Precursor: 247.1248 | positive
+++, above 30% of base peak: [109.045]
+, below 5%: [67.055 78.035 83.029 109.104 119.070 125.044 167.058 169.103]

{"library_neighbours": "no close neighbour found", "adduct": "[M+H]+", "formula": "C14H15FN2O", "fragments": "109.045 C7H6F+", "smiles": "N#CC1(C(=O)NCc2ccc(F)cc2)CCCC1", "instrument": "Bruker timsTOF Pro 2", "collision_energy": "40 eV", "ccs": "158.4"}
